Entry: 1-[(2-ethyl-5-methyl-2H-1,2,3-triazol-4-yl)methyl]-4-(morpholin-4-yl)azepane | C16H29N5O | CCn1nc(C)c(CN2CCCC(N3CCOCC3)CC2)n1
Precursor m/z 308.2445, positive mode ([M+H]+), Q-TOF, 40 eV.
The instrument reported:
msms = {221.1765: (37, "C12H21N4+"), 124.0872: (100, "C6H10N3+"), 96.0811: (2, "C6H10N+"), 96.0560: (8, "C4H6N3+")}
Collision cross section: 169.7
